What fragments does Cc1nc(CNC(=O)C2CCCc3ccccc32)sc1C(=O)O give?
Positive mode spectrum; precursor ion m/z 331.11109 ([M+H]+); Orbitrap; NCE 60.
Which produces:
m/z | I(rel) | Annotation
131.08536 | 100 | C10H11+
91.05394 | 26 | C7H7+
156.01128 | 12 | C6H6NO2S+
129.06969 | 5 | C10H9+
116.06186 | 3 | C9H8+
